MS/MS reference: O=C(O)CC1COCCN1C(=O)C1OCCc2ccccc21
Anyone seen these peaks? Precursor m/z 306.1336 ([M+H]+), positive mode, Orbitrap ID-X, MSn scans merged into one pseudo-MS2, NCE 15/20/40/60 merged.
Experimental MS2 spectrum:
[133.0644, 999] = C9H9O+;
[105.0696, 262] = C8H9+;
[95.0490, 203] = C6H7O+;
[79.0541, 175] = C6H7+;
[77.0385, 120] = C6H5+;
[103.0540, 115] = C8H7+;
[306.1336, 91] = C16H20NO5+;
[91.0539, 60] = C7H7+;
[115.0539, 58] = C9H7+;
[51.0229, 42] = C4H3+;
[55.0177, 41] = C3H3O+
